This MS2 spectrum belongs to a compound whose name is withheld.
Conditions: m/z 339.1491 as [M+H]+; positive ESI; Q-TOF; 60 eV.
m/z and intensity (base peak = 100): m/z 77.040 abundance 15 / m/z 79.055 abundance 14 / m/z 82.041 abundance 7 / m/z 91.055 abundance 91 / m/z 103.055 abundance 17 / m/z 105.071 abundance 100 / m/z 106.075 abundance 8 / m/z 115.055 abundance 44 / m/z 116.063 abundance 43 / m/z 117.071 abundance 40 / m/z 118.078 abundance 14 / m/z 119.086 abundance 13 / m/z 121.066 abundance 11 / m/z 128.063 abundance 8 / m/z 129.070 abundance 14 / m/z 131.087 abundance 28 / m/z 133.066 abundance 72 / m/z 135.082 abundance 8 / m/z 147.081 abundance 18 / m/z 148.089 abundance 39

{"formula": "C15H22N4O3S", "groups": "methoxy, sulfonamide, benzene ring", "smiles": "COc1cc(C)c(S(=O)(=O)N(C)Cc2nnc[nH]2)cc1C(C)C"}
